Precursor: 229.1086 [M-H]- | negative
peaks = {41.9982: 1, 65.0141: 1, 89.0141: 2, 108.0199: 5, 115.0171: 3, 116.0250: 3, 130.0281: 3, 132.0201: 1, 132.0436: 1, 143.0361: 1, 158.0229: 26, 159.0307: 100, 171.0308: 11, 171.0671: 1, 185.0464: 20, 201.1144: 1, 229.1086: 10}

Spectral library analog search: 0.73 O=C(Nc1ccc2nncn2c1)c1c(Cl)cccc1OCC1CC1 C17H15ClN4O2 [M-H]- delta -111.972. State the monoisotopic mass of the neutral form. 230.1168. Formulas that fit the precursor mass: C12H22S2 (-1.8 ppm), C7H14F4N4 (+1.8 ppm), C11H18O5 (+2.0 ppm), C12H14N4O (-3.8 ppm). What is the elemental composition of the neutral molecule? C12H14N4O. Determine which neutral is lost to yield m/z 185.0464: C3H8. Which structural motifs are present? imidazole; alkyne. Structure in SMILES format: c1(C#C)cnc2[nH]c(=O)n(C(CC)CC)c2n1. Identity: Tirasemtiv. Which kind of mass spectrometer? Orbitrap ID-X. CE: NCE 45.
